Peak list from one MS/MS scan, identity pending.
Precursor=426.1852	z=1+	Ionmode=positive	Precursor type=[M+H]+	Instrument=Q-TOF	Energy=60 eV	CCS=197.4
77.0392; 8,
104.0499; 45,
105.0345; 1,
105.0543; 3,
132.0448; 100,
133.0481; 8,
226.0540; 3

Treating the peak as [M+H]+ leaves a neutral of 426.1852 - 1.0073 = 425.1779 Da.
Searched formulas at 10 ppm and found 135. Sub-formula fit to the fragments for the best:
C23H27N3O3S +1.4 ppm, 100%
C18H22F3N7O2 -1.8 ppm, 100%
C15H23N9O6 +1.9 ppm, 100%
C23H27N3O3S or C15H23N9O6? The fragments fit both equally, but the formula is C23H27N3O3S (+1.4 ppm, RDBE 12).
Product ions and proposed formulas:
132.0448 C8H6NO+, loss of C15H22N2O2S
104.0499 C7H6N+, loss of C16H22N2O3S
77.0392 C6H5+, loss of C17H23N3O3S; phenyl
Putative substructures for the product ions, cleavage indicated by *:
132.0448 *NCc1ccc(C(*)=O)cc1
104.0499 *NCc1ccc(*)cc1
77.0392 *c1ccc(*)cc1
Confirmed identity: N-({4-[4-(1H-indol-2-yl)piperidine-1-carbonyl]phenyl}methyl)ethane-1-sulfonamide, C23H27N3O3S, C(NS(=O)(=O)CC)c1ccc(C(=O)N2CCC(c3cc4ccccc4[nH]3)CC2)cc1
